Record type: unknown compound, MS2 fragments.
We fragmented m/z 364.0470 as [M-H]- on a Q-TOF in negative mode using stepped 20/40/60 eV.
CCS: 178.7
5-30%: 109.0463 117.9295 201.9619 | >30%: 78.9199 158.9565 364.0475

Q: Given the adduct [M-H]-, what is the neutral mass? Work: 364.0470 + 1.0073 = 365.0543 Da.
Allowing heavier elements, C16H17BrFN3O fits at +1.0 ppm (RDBE 9).
Can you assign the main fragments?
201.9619 C5H5BrN3O-, loss of C11H11F
158.9565 C4H4BrN2-, loss of C12H12FNO
109.0463 C7H6F-, loss of C9H10BrN3O
78.9199 Br-, loss of C16H16FN3O; bromide
Candidate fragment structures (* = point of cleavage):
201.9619 *NC(=O)c1[nH]nc(C)c1Br
158.9565 *c1[nH]nc(C)c1Br
109.0463 *Cc1cccc(F)c1
Confirmed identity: 4-bromo-N-{1-[(3-fluorophenyl)methyl]cyclobutyl}-3-methyl-1H-pyrazole-5-carboxamide, C16H17BrFN3O, n1[nH]c(C(=O)NC2(Cc3cccc(F)c3)CCC2)c(Br)c1C
